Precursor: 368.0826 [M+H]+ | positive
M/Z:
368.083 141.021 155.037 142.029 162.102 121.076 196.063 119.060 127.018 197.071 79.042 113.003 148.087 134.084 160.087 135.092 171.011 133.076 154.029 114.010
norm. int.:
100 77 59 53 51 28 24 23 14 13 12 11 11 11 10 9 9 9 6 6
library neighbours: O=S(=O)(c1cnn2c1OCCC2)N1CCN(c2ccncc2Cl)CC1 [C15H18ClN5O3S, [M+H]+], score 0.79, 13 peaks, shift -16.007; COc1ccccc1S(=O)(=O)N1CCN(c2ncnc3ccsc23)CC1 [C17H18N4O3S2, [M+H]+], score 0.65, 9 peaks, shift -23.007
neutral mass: 367.0757
candidate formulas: C22H10FN3O2 (-1.0 ppm), C16H18ClN3O3S (-1.1 ppm), C13H12F2N7O2P (-1.3 ppm), C11H18ClF4N3O2S (+2.4 ppm); 68 CHNOPSFCl formulas within 5 ppm
formula: C16H18ClN3O3S
fragments: 196.063 C9H11ClN3+; 162.102 C9H12N3+; 155.037 C7H8ClN2+; 141.021 C6H6ClN2+; 121.076 C7H9N2+
groups: methoxy; sulfonamide; benzene ring; pyridine; piperazine; aryl chloride
smiles: COc1ccc(S(=O)(=O)N2CCN(c3ccncc3Cl)CC2)cc1
instrument: Orbitrap ID-X
collision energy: merged NCE 20/45/60
